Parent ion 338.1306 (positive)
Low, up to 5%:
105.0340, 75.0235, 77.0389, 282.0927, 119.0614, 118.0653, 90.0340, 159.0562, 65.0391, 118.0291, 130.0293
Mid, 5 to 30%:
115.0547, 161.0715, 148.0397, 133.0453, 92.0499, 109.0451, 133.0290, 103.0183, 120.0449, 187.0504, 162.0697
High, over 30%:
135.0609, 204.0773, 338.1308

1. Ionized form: [M+H]+
2. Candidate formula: C19H16FN3O2
3. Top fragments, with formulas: 204.0773 C10H10N3O2+; 161.0715 C9H9N2O+; 135.0609 C9H8F+; 133.0453 C9H6F+; 115.0547 C9H7+
4. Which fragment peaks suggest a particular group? 109.0451 = fluorobenzyl, 105.0340 = benzoyl, 77.0389 = phenyl
5. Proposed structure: o1c(C)nnc1-c1cccc(C(=O)NC2CCc3ccc(F)cc32)c1
6. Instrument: Bruker timsTOF Pro 2
7. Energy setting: 20/40/60 eV combined
8. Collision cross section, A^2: 191.3
